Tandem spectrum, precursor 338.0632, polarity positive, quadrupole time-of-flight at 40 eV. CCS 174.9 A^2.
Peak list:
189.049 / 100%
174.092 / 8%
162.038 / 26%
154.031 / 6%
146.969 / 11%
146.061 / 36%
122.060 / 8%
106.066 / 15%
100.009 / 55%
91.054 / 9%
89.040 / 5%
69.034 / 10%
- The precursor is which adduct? [M+H]+
- Which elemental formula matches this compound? C14H15N3O3S2
- Functional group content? amide, aniline nitrogen, sulfonamide, benzene ring, thiazole
- SMILES: O=C(NCc1ccc(S(=O)(=O)Nc2nccs2)cc1)C1CC1
